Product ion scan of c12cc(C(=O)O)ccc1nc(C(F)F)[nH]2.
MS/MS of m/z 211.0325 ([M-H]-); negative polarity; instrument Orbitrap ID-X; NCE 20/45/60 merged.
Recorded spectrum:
BEGIN PEAKS
211.0316  100
147.0359  58
167.0419  33
127.0299  16
191.0255  11
100.0191  3
139.0360  3
END PEAKS
